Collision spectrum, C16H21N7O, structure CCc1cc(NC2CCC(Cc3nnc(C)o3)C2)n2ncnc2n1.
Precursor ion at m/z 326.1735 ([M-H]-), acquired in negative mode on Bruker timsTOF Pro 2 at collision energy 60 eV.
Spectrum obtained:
MZ: [83.0365, 118.0412, 120.0558, 121.0512, 132.0309, 133.0511, 134.0590, 135.0670, 147.0676, 161.0751, 162.0787, 188.0938, 212.0935, 239.1051, 269.1510]
intensity: [0.54, 0.05, 0.13, 0.24, 0.10, 0.07, 0.11, 0.06, 0.05, 0.22, 1.00, 0.05, 0.14, 0.79, 0.12]
assignment: [null, "C6H4N3-", null, "C5H5N4-", "C5H2N5-", "C6H5N4-", null, "C6H7N4-", "C7H7N4-", null, "C7H8N5-", "C9H10N5-", "C11H10N5-", null, null]
CCS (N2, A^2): 179.5
